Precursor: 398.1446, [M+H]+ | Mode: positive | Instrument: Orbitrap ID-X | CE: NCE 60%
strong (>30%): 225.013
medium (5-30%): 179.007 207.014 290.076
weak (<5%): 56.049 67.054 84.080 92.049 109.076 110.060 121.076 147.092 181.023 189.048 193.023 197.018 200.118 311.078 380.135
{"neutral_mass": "397.1373", "formula": "C20H20FN5OS", "smiles": "Cc1cccc(NCC2CCCN2C(=O)c2csc(-c3ncccc3F)n2)n1"}
